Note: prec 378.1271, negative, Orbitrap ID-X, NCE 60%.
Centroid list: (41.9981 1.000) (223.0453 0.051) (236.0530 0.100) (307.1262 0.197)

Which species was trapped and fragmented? [M-H]-. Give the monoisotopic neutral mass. 379.1354. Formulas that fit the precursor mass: C10H23F2N5O6S (+1.8 ppm), C21H21N3O2S (-2.8 ppm), C18H22ClF4NO (+4.7 ppm), C9H18F5N9S (+4.7 ppm); 59 CHNOPSFCl formulas within 5 ppm. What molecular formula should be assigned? C21H21N3O2S. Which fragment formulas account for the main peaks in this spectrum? 307.1262 C19H19N2S-, 236.0530 C15H10NS-, 41.9981 CNO-. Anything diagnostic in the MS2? 41.9981 = cyanate. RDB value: 13. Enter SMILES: NC1CCCN(c2c(C=C3SC(=O)NC3=O)cccc2-c2ccccc2)C1.
